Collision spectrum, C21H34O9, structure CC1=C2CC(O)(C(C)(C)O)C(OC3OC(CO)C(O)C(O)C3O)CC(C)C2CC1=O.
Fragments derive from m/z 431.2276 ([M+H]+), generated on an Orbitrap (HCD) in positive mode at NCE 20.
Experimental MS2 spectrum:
269.1749 999
251.1643 639
233.1540 334
163.1120 92
215.1434 39
205.1592 36
207.1384 25
193.1225 23
